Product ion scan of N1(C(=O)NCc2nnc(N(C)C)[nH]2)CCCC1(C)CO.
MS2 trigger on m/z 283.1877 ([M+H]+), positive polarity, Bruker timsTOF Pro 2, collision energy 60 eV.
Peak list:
- Big peaks: 71.0613 81.0712 125.0823
- Mid-size peaks: 79.0548 86.0611 96.0815 97.0765 99.0800
